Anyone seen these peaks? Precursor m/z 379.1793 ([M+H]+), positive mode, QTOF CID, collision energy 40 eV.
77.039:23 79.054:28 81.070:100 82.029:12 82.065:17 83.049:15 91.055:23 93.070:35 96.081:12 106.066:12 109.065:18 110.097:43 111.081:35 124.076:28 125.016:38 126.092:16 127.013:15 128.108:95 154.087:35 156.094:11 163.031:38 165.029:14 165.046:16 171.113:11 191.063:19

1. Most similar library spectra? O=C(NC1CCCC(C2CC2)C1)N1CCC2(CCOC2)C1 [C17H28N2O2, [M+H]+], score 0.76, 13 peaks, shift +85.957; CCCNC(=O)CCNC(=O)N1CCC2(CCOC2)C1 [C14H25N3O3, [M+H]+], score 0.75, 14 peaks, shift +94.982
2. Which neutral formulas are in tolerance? C11H29ClFN6O3P (+2.4 ppm), C20H27ClN2O3 (+2.7 ppm), C14H27F4N2O3P (+6.6 ppm), C9H22F4N10S (+9.1 ppm); 83 CHNOPSFCl formulas within 10 ppm
3. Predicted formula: C20H27ClN2O3
4. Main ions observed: 163.031 C10H8Cl+; 128.108 C7H14NO+; 125.016 C7H6Cl+; 110.097 C7H12N+; 81.070 C6H9+
5. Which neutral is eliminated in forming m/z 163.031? C10H20N2O3
6. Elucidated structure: O=C(NCC1(c2cccc(Cl)c2)CCOCC1)N1CC(C2CCOC2)C1
